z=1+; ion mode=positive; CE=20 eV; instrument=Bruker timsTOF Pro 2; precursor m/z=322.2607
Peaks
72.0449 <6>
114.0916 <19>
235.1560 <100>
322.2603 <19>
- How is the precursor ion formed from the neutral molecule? [M+H]+
- Molecule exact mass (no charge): 321.2529
- Composition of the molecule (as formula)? C17H31N5O
- What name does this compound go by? N-ethyl-N-(propan-2-yl)-4-{[5-(propan-2-yl)-1H-1,2,4-triazol-3-yl]methyl}piperidine-1-carboxamide
- Write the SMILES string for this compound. CCN(C(=O)N1CCC(Cc2n[nH]c(C(C)C)n2)CC1)C(C)C
